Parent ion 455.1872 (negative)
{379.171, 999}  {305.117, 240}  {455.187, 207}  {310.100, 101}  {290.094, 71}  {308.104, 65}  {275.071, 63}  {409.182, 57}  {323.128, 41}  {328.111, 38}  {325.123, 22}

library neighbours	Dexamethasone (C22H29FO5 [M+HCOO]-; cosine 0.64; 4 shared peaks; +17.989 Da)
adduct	[M+HCOO]-
candidate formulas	C13H27F5N6OS (+0.7 ppm), C22H28F2O5 (-3.6 ppm), C14H30ClF3N4O4 (-4.3 ppm); 60 CHNOPSFCl formulas within 5 ppm
formula	C22H28F2O5
fragments	409.182 C22H27F2O5-, 379.171 C21H25F2O4-
neutral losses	CH2O2 (formic acid from the adduct) to 409.182
class	Hydroxysteroids
smiles	CC1CC2C3CC(F)C4=CC(=O)C=CC4(C)C3(F)C(O)CC2(C)C1(O)C(=O)CO
instrument	Orbitrap ID-X, MSn scans merged into one pseudo-MS2
collision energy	NCE 15/20/40/60 merged
